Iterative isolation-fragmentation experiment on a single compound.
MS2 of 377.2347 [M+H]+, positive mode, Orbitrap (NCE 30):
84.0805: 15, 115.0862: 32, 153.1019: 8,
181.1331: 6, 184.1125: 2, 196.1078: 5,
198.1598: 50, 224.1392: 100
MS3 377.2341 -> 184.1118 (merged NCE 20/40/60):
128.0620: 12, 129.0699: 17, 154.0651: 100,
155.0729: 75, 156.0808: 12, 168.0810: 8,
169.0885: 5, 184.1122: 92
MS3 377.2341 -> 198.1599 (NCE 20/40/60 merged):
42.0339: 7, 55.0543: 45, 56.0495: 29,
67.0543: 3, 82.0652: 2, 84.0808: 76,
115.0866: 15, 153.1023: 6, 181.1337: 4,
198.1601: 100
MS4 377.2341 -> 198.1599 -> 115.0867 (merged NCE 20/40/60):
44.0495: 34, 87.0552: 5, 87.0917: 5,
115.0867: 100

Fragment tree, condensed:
C20H30FN4O2+ -(C10H10FNO)-> C10H20N3O+ -(C5H9N)-> C5H11N2O+
Q: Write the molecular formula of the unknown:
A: C20H29FN4O2
Q: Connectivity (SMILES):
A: C1(N2CCN(CC)C2=O)CCN(C(=O)NC(C)Cc2ccccc2F)CC1
